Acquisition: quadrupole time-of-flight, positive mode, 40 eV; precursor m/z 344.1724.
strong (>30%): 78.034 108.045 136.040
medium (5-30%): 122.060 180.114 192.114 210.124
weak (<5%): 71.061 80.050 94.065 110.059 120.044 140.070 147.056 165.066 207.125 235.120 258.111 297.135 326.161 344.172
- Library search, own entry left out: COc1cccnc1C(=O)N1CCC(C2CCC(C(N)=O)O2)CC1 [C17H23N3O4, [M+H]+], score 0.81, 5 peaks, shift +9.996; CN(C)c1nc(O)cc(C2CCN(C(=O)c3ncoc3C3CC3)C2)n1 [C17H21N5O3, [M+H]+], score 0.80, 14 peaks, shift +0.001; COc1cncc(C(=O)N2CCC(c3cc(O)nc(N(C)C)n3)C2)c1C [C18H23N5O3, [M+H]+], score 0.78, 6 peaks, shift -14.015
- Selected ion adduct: [M+H]+
- Formulas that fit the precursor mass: C14H30FNO3S2 (0.0 ppm), C10H27ClN7O2P (-0.3 ppm), C17H21N5O3 (+2.0 ppm); 42 CHNOPSFCl formulas within 10 ppm
- Determine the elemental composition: C17H21N5O3
- State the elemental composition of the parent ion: C17H22N5O3+
- Main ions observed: 136.040 C7H6NO2+, 108.045 C6H6NO+, 78.034 C5H4N+
- Which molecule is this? 2-(dimethylamino)-6-[1-(3-methoxypyridine-2-carbonyl)pyrrolidin-3-yl]pyrimidin-4-ol
- Candidate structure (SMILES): COc1cccnc1C(=O)N1CCC(c2cc(O)nc(N(C)C)n2)C1
